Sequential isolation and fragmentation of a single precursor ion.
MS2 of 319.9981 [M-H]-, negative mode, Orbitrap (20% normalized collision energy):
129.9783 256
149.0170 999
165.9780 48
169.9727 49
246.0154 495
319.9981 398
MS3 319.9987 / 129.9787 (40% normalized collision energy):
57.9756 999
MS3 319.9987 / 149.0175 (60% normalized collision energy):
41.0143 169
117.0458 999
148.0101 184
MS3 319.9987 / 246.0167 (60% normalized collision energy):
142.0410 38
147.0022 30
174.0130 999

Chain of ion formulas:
C13H10N3OS3-, minus C9H6N2OS gives C4H4NS2-
C13H10N3OS3-, minus C6H5NOS2 gives C7H5N2S-
Q: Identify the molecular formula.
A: C13H11N3OS3
Q: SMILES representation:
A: Cc1csc(SCC(=O)Nc2nc3ccccc3s2)n1
Q: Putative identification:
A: N-(1,3-benzothiazol-2-yl)-2-[(4-methyl-1,3-thiazol-2-yl)sulfanyl]acetamide
